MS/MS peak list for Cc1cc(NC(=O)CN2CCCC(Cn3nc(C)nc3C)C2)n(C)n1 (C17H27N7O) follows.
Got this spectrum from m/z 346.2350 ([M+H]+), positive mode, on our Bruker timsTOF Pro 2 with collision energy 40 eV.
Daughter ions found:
98.0969, 3
110.0968, 82
124.0876, 21
164.1190, 29
195.1244, 3
207.1613, 100
249.1716, 7
Ion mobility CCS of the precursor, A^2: 186.5
